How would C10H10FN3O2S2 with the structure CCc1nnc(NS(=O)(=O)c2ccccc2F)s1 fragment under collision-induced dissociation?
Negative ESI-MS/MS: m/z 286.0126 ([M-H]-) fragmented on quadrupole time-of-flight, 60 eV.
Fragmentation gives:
Product m/z  abundance (%)
75.024  26
87.974  9
95.030  88
103.968  83
104.038  7
111.025  34
115.030  52
117.045  15
135.037  100
148.011  16
158.993  8
198.998  85
